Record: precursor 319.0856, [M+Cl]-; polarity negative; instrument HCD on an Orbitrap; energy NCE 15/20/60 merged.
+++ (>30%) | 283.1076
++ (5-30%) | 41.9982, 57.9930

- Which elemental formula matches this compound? C16H16N2O3
- Identify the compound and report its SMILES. ONC(=O)c1cccc(C(=O)NCCc2ccccc2)c1
